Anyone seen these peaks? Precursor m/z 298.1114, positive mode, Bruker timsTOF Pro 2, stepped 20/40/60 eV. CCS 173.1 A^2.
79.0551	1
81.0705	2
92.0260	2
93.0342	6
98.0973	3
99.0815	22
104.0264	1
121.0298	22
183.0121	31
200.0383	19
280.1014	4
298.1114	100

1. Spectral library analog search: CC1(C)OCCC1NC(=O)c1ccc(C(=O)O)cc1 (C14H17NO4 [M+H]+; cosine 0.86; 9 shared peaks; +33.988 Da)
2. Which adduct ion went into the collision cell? [M+H]+
3. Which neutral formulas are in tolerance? C7H16F5N5S (-1.8 ppm), C14H19NO4S (+2.2 ppm), C9H17ClF5N3 (+3.4 ppm), C10H18F2N3O3P (-4.2 ppm), C12H22ClFNO2P (-6.6 ppm); 30 CHNOPSFCl formulas within 10 ppm
4. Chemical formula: C14H19NO4S
5. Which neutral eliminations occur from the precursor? H2O (water) to 280.1014
6. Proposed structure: O=S(C)(=O)c1ccc(C(=O)NC2(C)CCOC2C)cc1
